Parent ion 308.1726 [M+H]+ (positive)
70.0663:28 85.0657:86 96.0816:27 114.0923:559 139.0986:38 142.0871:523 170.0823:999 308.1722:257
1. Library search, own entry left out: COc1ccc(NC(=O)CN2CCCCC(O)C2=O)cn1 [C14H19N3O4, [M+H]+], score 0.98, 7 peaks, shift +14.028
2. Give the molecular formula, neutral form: C14H21N5O3
3. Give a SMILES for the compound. Cc1nc2n(n1)CCN(C(=O)CN1CCCCC(O)C1=O)C2
4. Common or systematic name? 3-hydroxy-1-(2-{2-methyl-5H,6H,7H,8H-[1,2,4]triazolo[1,5-a]pyrazin-7-yl}-2-oxoethyl)azepan-2-one
5. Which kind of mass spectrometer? Bruker timsTOF Pro 2
6. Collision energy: stepped 20/40/60 eV
7. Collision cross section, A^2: 163.8
